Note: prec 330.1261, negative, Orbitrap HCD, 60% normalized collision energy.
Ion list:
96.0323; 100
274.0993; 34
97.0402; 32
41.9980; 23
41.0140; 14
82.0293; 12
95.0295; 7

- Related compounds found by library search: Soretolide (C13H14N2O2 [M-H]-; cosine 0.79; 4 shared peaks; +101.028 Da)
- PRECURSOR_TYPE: [M-H]-
- Which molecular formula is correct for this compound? C17H18FN3O3
- Are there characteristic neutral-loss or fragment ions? 41.9980 = cyanate
- Inferred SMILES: Cc1cc(NC(=O)C2CCN(C(=O)c3ccccc3F)CC2)no1
- Compound: 1-(2-fluorobenzoyl)-N-(5-methyl-1,2-oxazol-3-yl)piperidine-4-carboxamide
